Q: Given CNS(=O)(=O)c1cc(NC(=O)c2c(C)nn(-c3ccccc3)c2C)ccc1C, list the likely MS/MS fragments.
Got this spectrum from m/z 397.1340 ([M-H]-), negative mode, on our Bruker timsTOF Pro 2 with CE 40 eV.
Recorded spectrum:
93.9971, 11 CH4NO2S-
95.0618, 10 C5H7N2-
161.0727, 44
171.0928, 57 C11H11N2-
182.0283, 13 C8H8NO2S-
199.0548, 13 C8H11N2O2S-
225.0344, 100
303.1389, 96 C19H17N3O-
397.1359, 62 C20H21N4O3S-
